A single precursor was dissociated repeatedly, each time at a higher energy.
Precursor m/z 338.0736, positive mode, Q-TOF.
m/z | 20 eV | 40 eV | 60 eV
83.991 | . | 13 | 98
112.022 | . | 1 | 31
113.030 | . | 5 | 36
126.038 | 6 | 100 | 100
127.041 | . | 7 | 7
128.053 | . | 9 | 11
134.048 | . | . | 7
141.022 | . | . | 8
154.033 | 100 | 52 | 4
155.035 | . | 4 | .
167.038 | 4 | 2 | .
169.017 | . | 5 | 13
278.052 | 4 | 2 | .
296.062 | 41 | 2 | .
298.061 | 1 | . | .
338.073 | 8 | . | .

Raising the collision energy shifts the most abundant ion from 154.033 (C7H8NOS+) to 126.038 (C6H8NS+).
Fragmented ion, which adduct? [M+H]+
Neutral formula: C15H16ClN3O2S
Structure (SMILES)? CC(=O)Nc1ccc(Cl)cc1NC(=O)c1cnc(C(C)C)s1
Name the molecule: N-(5-chloro-2-acetamidophenyl)-2-(propan-2-yl)-1,3-thiazole-5-carboxamide
